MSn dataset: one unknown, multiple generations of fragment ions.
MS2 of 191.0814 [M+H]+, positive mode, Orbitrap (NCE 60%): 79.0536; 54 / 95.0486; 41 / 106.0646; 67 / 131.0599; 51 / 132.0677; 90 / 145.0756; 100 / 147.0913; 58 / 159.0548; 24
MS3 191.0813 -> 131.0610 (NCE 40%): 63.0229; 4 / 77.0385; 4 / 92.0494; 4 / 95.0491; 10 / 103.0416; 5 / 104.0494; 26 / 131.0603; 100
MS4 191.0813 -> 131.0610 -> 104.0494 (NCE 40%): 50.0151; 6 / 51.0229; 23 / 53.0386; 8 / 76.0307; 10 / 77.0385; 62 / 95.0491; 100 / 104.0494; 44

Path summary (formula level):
C10H11N2O2+ -(C2H4O2)-> C8H7N2+ -(CHN)-> C7H6N+
{"formula": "C10H10N2O2", "smiles": "Cc1nc2ccc(C(=O)O)cc2n1C"}
